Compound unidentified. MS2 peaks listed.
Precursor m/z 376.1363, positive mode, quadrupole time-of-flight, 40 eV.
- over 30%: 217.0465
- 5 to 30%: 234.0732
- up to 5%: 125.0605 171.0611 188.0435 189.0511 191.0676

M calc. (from [M+H]+): 376.1363 - 1.0073 = 375.1290 Da
Taking C20H19F2NO4 from the 99 candidates at 10 ppm (+2.2 ppm error, RDBE 11).
Fragment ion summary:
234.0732 C13H10F2NO+, loss of C7H10O3
217.0465 C13H7F2O+, loss of C7H13NO3
191.0676 C12H9F2+, loss of C8H11NO4
189.0511 C12H7F2+, loss of C8H13NO4
Candidate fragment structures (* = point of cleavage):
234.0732 *NC(=O)c1ccc(-c2ccc(F)cc2)cc1F
217.0465 *C(=O)c1ccc(-c2ccc(F)cc2)cc1F
191.0676 *c1ccc(-c2ccc(F)cc2)cc1F
189.0511 *c1ccc(-c2ccc(F)cc2)cc1F
Solution: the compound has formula C20H19F2NO4 and SMILES O=C(O)CC1(NC(=O)c2ccc(-c3ccc(F)cc3)cc2F)CCOCC1.
